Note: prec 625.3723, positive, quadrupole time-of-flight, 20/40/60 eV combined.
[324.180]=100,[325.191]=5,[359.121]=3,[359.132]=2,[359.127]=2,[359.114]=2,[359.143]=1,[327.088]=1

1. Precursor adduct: [2M+Na]+
2. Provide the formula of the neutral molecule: C16H23N5O
3. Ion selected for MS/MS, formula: C32H46N10NaO2+
